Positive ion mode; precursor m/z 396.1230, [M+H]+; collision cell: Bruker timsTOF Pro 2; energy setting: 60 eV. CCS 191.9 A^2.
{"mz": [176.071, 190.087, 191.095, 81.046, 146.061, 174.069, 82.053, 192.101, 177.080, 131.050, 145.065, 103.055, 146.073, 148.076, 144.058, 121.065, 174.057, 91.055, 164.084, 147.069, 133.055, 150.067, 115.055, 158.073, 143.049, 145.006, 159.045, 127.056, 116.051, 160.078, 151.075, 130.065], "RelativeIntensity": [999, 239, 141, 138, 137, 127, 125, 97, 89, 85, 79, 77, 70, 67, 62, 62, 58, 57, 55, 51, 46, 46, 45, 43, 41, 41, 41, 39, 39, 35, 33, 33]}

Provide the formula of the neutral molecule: C17H21N3O6S
Output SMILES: COc1cc2c(cc1OC)C(CC(=O)O)N(S(=O)(=O)c1ccnn1C)CC2
